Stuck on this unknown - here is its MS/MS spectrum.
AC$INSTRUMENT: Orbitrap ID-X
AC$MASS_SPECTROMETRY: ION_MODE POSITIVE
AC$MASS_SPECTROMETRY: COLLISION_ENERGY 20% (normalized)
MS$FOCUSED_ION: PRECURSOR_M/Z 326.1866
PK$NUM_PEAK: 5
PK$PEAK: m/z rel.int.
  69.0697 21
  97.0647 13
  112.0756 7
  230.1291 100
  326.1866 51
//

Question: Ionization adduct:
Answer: [M+H]+
Question: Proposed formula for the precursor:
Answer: C19H24N3O2+
Question: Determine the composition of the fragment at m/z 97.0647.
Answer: C6H9O+
Question: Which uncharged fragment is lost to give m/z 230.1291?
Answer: C6H8O
Question: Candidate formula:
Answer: C19H23N3O2
Question: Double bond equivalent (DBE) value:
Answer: 10
Question: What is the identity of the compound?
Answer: 1-CYCLOPENTANECARBONYL-4-(5-PHENYL-1,2,4-OXADIAZOL-3-YL)PIPERIDINE
Question: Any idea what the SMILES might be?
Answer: O=C(C1CCCC1)N1CCC(c2noc(-c3ccccc3)n2)CC1
